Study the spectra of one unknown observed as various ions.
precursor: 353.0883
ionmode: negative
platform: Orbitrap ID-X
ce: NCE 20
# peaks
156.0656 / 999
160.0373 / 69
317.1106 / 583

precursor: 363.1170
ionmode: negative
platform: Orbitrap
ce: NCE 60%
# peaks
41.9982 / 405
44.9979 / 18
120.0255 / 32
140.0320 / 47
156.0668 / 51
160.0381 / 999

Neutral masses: 318.1189 from 353.0883 as [M+Cl]-; 318.1188 from 363.1170 as [M+HCOO]-.
{"formula": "C14H17F3N2O3", "fragments": "from the [M+HCOO]- precursor, 160.0381 C7H5F3N-; 156.0668 C7H10NO3-; 140.0320 C7H4F2N-; 120.0255 C7H3FN-; 41.9982 CNO-", "smiles": "O=C(NCC1(O)CCOCC1)Nc1ccccc1C(F)(F)F"}
